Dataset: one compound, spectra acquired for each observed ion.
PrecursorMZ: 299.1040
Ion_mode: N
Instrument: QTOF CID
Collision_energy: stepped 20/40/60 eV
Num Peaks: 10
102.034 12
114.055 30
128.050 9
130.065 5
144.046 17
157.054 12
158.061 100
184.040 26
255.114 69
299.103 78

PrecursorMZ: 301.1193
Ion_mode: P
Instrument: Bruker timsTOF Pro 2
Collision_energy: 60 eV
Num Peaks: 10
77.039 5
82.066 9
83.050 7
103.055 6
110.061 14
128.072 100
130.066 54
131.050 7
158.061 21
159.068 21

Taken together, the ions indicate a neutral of 300.1113 from 299.1040 as [M-H]-; 300.1120 from 301.1193 as [M+H]+.
Q: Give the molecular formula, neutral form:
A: C16H16N2O4
Q: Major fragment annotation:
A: from the [M+H]+ precursor, 159.068 C10H9NO+, 158.061 C10H8NO+, 130.066 C9H8N+, 128.072 C6H10NO2+, 110.061 C6H8NO+
Q: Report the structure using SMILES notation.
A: O=C(O)C1CCN(C(=O)Cn2ccc(=O)c3ccccc32)C1
Q: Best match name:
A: 1-[2-(4-oxo-1,4-dihydroquinolin-1-yl)acetyl]pyrrolidine-3-carboxylic acid
